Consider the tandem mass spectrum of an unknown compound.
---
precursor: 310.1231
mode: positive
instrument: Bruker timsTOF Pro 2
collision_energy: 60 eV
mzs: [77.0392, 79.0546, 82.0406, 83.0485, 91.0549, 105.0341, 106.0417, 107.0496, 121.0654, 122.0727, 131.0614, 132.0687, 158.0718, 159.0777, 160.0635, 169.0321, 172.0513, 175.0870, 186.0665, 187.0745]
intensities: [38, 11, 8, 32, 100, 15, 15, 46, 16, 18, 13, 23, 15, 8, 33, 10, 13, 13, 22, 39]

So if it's [M+H]+, the molecule itself is 310.1231 - 1.0073 = 309.1158 Da.
Candidates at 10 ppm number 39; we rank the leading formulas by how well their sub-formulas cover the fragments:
C12H13F2N7O +2.8 ppm, 100%
C14H19N3O3S +3.6 ppm, 100%
C12H16FN7S -4.4 ppm, 100%
C8H20N7O2PS +6.9 ppm, 100%
The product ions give C14H19N3O3S and C12H13F2N7O the same support; formula: C14H19N3O3S (+3.6 ppm, RDBE 7).
Interpreting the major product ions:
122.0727 C6H8N3+, loss of C8H12O3S
121.0654 C8H9O+, loss of C6H11N3O2S
107.0496 C7H7O+, loss of C7H13N3O2S
91.0549 C7H7+, loss of C7H13N3O3S
77.0392 C6H5+, loss of C8H15N3O3S; phenyl
Cleavage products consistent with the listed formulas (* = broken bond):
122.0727 *Nc1ccnn1C(C)C
121.0654 *c1ccc(OC)c(C)c1
91.0549 *c1ccc(*)c(C)c1
Formula C14H19N3O3S - structure COc1ccc(S(=O)(=O)Nc2ccnn2C(C)C)cc1C.
